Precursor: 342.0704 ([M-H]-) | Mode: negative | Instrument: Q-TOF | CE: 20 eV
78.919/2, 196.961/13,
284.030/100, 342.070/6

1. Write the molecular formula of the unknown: C15H22BrNO3
2. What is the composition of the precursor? C15H21BrNO3-
3. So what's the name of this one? N-{1-[4-bromo-2-(3-hydroxypropoxy)phenyl]ethyl}-2-methylpropanamide
4. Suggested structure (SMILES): CC(C)C(=O)NC(C)c1ccc(Br)cc1OCCCO
